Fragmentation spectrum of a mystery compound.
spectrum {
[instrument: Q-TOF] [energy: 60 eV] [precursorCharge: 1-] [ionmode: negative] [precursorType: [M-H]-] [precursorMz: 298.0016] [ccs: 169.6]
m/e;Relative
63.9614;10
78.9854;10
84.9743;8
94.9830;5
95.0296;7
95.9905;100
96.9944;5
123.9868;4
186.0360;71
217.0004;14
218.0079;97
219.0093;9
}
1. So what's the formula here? C12H10FNO3S2
2. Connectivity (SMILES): CS(=O)(=O)c1ccsc1NC(=O)c1cccc(F)c1
